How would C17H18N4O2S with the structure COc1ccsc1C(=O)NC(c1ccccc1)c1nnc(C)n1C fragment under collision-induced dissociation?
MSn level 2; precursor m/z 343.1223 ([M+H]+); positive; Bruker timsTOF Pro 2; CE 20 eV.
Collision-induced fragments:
dominant (30-100%): m/z 141.0014; 186.1034; 343.1233
intermediate (5-30%): m/z 98.0720; 246.0592
minor (0-5%): m/z 142.9972; 229.1091
